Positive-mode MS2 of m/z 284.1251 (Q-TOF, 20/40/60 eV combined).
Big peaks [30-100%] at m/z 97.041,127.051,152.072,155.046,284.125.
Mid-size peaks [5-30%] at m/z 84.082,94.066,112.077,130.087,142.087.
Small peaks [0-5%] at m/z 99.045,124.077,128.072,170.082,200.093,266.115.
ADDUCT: [M+H]+
NEUTRAL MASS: 283.1168
FORMULA: C12H17N3O5
FRAGMENTS: 155.046 C6H7N2O3+; 152.072 C8H10NO2+; 142.087 C7H12NO2+; 127.051 C5H7N2O2+; 97.041 C4H5N2O+
DIAGNOSTIC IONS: 84.082 = tetrahydropyridinium (piperidine type)
SMILES: Cc1noc(COCC(=O)N2CCCC(C(=O)O)C2)n1
